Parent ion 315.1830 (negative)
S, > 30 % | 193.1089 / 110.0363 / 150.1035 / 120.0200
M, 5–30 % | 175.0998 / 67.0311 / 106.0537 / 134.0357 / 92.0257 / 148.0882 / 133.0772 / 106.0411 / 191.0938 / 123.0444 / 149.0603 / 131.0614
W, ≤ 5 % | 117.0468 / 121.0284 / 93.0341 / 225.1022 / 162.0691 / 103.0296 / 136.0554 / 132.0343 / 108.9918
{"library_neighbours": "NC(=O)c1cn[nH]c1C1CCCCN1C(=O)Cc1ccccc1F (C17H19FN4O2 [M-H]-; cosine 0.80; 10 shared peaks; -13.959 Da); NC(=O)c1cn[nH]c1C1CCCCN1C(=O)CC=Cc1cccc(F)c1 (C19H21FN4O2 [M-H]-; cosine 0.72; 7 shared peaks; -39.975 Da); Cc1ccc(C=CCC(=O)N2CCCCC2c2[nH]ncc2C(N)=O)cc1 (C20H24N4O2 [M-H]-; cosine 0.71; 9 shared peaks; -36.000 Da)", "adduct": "[M-H]-", "formula": "C17H24N4O2", "precursor_ion": "C17H23N4O2-", "fragments": "193.1089 C9H13N4O-; 175.0998 C9H11N4-; 150.1035 C8H12N3-; 134.0357 C6H4N3O-; 120.0200 C5H2N3O-; 110.0363 C4H4N3O-; 106.0537 C6H6N2-; 67.0311 C3H3N2-", "smiles": "NC(=O)c1cn[nH]c1C1CCCCN1C(=O)CC1=CCCCC1", "name": "5-{1-[2-(cyclohex-1-en-1-yl)acetyl]piperidin-2-yl}-1H-pyrazole-4-carboxamide", "instrument": "Bruker timsTOF Pro 2", "collision_energy": "60 eV", "ccs": "174.9"}
